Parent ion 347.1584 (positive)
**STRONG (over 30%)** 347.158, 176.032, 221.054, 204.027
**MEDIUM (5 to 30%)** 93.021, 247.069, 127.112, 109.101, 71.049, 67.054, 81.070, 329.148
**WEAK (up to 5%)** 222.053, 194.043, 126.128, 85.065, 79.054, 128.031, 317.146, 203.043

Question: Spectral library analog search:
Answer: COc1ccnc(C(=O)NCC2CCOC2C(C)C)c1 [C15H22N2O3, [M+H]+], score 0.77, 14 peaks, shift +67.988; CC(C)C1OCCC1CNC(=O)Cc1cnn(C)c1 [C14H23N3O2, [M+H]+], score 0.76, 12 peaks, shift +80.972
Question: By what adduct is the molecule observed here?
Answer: [M+H]+
Question: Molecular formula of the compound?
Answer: C16H21F3N2O3
Question: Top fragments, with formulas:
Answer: 247.069 C10H10F3N2O2+; 221.054 C8H8F3N2O2+; 204.027 C8H5F3NO2+; 176.032 C7H5F3NO+; 93.021 C5H3NO+
Question: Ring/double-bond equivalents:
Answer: 6
Question: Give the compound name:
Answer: N-[4-(oxolan-2-yl)butan-2-yl]-6-(2,2,2-trifluoroethoxy)pyridine-2-carboxamide
Question: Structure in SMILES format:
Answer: CC(CCC1CCCO1)NC(=O)c1cccc(OCC(F)(F)F)n1
Question: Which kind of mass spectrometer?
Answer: Bruker timsTOF Pro 2
Question: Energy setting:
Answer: stepped 20/40/60 eV
Question: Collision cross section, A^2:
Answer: 176.1
